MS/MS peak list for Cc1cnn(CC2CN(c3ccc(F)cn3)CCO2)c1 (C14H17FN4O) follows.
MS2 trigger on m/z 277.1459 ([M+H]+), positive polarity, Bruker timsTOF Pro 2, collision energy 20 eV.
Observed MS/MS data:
mass/charge	Rel. Int.	Ion
121.077	0.03
139.067	0.13	C7H8FN2+
139.087	0.58	C7H11N2O+
151.068	0.03	C8H8FN2+
195.094	0.49	C10H12FN2O+
277.147	1.00	C14H18FN4O+
Collision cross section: 157.3
